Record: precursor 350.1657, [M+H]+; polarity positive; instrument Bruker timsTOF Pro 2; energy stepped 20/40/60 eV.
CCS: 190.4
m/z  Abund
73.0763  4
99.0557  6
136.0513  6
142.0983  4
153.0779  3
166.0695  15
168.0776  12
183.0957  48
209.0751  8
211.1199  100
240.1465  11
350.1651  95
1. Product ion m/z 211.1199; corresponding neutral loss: C7H9NS
2. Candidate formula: C16H23N5O2S
3. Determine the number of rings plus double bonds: 8
4. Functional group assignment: methoxy, tertiary amine, urea, thiophene, pyrazole
5. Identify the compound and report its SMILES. COCCn1cc(NC(=O)NCCN2CCc3sccc3C2)cn1
